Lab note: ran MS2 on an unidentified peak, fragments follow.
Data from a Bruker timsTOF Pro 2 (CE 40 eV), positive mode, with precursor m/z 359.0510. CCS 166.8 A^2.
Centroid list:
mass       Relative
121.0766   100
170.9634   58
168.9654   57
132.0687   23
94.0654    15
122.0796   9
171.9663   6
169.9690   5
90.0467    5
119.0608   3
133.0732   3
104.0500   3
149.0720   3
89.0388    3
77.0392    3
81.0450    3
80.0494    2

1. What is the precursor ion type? [M+H]+
2. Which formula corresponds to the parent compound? C16H15BrN4O
3. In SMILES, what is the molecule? Brc1ccccc1Cc1noc(C2CCc3cn[nH]c3C2)n1
4. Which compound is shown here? 6-{3-[(2-bromophenyl)methyl]-1,2,4-oxadiazol-5-yl}-4,5,6,7-tetrahydro-1H-indazole
